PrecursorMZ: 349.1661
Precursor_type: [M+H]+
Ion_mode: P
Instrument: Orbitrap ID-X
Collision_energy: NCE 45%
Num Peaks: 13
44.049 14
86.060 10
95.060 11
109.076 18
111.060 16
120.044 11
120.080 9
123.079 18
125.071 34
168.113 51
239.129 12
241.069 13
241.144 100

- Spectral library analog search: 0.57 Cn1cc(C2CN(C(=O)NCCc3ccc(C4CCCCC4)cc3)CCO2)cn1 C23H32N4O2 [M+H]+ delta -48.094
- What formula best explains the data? C17H21FN4O3
- Functional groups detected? alcohol, urea, benzene ring, morpholine, pyrazole, aryl fluoride
- Candidate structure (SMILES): Cn1cc(C2CN(C(=O)NCc3ccc(CO)c(F)c3)CCO2)cn1
